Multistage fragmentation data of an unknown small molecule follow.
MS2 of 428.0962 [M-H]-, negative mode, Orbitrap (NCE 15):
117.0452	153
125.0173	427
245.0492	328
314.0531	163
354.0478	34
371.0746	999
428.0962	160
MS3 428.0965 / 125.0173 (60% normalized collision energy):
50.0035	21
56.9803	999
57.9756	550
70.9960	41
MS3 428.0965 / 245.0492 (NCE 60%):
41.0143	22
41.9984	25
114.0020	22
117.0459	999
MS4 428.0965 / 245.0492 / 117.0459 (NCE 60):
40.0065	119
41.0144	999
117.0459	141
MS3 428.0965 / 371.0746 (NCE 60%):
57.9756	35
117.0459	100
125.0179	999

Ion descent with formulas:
C18H18N7O2S2-, minus C13H13N5O2S gives C5H5N2S-
C18H18N7O2S2-, minus C7H9N3OS gives C11H9N4OS-
C18H18N7O2S2-, minus C2H3NO gives C16H15N6OS2-
Deduce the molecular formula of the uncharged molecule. C18H19N7O2S2. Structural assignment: CNC(=O)NC(=O)CSc1nnc(CSc2ccc(C)nn2)n1-c1ccccc1.
